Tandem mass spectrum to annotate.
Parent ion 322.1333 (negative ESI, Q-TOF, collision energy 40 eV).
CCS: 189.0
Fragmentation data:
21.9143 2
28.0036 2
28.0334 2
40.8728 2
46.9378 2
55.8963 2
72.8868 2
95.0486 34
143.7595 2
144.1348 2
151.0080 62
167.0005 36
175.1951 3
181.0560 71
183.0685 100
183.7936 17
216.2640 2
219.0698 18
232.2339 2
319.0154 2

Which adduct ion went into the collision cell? [M-H]-
Neutral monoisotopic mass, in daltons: 323.1401
Propose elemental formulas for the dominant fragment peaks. 219.0698 C12H12ClN2-; 183.0685 C9H12ClN2-; 167.0005 C7H4ClN2O-; 151.0080 C7H4ClN2-; 95.0486 C6H7O-
Proposed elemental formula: C16H22ClN3O2
Structural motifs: amide; lactam; aniline nitrogen; benzene ring; aryl chloride
Can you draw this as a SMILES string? CCCNc1ccc(Cl)cc1NC(=O)C1CCCCC(=O)N1
